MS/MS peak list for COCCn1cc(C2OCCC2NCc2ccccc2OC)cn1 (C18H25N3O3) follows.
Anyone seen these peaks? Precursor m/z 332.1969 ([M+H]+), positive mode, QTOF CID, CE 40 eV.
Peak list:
strong (>30%): 91.0544 [C7H7+] 121.0653 [C8H9O+]
medium (5-30%): 93.0701 [C7H9+]
weak (<5%): 77.0384 [C6H5+]
CCS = 181.8
